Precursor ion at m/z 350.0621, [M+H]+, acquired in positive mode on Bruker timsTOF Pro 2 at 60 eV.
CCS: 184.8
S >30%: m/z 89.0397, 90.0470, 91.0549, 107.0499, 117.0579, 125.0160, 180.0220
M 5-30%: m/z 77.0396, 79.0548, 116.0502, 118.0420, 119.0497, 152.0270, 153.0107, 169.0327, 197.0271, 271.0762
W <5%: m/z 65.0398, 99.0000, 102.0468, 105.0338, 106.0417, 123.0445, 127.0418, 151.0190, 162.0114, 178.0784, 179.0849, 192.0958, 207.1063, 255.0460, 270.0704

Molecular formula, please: C17H16ClNO3S. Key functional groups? amide; benzene ring; aryl chloride. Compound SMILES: Clc1cccc2c1CN(C(=O)c1cc(S(C)(=O)=O)ccc1C)C2. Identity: 4-chloro-2-(5-methanesulfonyl-2-methylbenzoyl)-2,3-dihydro-1H-isoindole.
